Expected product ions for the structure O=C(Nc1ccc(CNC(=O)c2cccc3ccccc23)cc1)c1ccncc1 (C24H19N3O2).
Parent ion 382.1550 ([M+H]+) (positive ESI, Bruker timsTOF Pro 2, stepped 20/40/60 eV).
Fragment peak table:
211.0871:100[C13H11N2O+] 106.0290:61[C6H4NO+] 107.0494:33 78.0336:23[C5H4N+] 155.0496:14[C11H7O+] 382.1559:11[C24H20N3O2+] 199.0867:7[C12H11N2O+] 127.0546:5[C10H7+] 172.0761:4[C11H10NO+] 105.0450:3[C6H5N2+] 129.0703:2[C10H9+]
CCS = 184.0
